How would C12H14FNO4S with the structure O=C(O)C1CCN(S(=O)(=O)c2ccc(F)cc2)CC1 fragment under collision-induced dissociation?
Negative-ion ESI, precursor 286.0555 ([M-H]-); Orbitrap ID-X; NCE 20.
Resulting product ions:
m/z 286.0546 intensidad 100 = C12H13FNO4S-
m/z 242.0649 intensidad 85 = C11H13FNO2S-
m/z 158.9917 intensidad 27 = C6H4FO2S-
m/z 174.0025 intensidad 10 = C6H5FNO2S-
